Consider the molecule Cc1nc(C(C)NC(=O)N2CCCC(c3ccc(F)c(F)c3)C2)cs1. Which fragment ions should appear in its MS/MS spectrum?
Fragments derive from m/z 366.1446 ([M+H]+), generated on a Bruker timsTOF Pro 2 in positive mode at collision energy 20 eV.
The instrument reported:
+++ [above 30% of base peak]: m/z 126.038,169.044 [C7H9N2OS+],198.110 [C11H14F2N+]
++ [5-30%]: m/z 241.115 [C12H15F2N2O+],366.145 [C18H22F2N3OS+]
+ [below 5%]: m/z 224.089 [C12H12F2NO+]
Collision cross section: 178.5
